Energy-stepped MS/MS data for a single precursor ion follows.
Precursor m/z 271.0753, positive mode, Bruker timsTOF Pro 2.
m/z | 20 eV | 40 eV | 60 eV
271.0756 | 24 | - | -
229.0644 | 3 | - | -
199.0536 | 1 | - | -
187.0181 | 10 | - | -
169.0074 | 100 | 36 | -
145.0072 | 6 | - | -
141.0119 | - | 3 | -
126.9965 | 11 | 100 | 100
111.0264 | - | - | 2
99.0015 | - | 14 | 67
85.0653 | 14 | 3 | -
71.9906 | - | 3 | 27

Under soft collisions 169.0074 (C6H5N2O2S+) leads; under hard collisions 126.9965 (C4H3N2OS+) leads.
adduct	[M+H]+
fragments	187.0181 C6H7N2O3S+, 169.0074 C6H5N2O2S+, 126.9965 C4H3N2OS+, 99.0015 C3H3N2S+, 85.0653 C5H9O+
formula	C11H14N2O4S
smiles	CC(=O)Nc1nc(C(=O)OCC2(C)COC2)cs1
